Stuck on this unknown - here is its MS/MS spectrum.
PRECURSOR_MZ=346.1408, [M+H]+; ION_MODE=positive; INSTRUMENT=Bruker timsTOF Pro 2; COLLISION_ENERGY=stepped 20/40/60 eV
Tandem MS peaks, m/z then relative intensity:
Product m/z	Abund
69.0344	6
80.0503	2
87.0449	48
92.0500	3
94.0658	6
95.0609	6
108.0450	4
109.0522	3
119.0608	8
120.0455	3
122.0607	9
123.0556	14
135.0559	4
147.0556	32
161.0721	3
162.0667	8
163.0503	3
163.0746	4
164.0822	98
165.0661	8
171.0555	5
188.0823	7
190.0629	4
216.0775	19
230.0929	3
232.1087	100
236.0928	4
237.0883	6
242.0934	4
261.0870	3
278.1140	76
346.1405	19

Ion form [M+H]+; neutral M computed as 346.1408 - 1.0073 = 345.1335.
My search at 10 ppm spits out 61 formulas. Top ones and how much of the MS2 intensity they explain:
C17H19N3O5 +3.1 ppm, 100%
C12H20ClN7O3 +5.5 ppm, 97%
C11H20N7O4P +6.0 ppm, 96%
Top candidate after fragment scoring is C17H19N3O5 at +3.1 ppm with RDBE 10.
Going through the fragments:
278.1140 C13H16N3O4+, loss of C4H4O
232.1087 C12H14N3O2+, loss of C5H6O3
164.0822 C8H10N3O+, loss of C9H10O4
147.0556 C8H7N2O+, loss of C9H13NO4
87.0449 C4H7O2+, loss of C13H13N3O3
For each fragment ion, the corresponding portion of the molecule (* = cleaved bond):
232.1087 *Nc1ccc(OCc2noc(C3CC3)n2)cc1
87.0449 *C1COCCO1
The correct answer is N-{4-[(5-cyclopropyl-1,2,4-oxadiazol-3-yl)methoxy]phenyl}-1,4-dioxane-2-carboxamide, C17H19N3O5, SMILES O=C(Nc1ccc(OCc2noc(C3CC3)n2)cc1)C1COCCO1.
